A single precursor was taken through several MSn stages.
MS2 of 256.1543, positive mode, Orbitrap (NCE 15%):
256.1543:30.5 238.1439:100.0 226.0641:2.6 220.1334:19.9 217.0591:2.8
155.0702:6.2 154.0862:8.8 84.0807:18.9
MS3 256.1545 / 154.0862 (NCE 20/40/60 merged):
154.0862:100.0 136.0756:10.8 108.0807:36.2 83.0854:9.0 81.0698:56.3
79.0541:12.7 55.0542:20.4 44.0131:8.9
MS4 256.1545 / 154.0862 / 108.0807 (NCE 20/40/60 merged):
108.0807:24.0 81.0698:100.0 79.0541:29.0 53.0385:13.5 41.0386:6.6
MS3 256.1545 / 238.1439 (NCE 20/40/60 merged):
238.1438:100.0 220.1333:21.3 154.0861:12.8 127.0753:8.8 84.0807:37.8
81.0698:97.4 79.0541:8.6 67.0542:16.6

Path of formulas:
C13H22NO4+, minus C5H10O2 gives C8H12NO2+, minus CH2O2 gives C7H10N+
C13H22NO4+, minus H2O gives C13H20NO3+
In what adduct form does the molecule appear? [M+H]+. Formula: C13H21NO4. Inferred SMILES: O=C(O)C1CCCC(C(=O)NCC2(CO)CC2)C1.
